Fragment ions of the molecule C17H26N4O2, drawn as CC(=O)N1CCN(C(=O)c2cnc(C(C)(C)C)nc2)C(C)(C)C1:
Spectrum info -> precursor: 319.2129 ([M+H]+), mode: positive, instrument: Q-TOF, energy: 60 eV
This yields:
mz,intensity,formula
81.0454,27,C4H5N2+
94.0659,65,C6H8N+
98.0971,33,C6H12N+
108.0814,58,C7H10N+
118.0653,40,C8H8N+
120.0683,58,C7H8N2+
121.0765,56,C7H9N2+
122.0606,68,C7H8NO+
134.0845,76,C8H10N2+
135.0921,64,C8H11N2+
140.1075,36,C8H14NO+
162.1024,50,C9H12N3+
163.0878,100,C9H11N2O+
176.0824,41,C9H10N3O+
191.1054,34,
206.1292,47,C11H16N3O+
CCS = 183.0
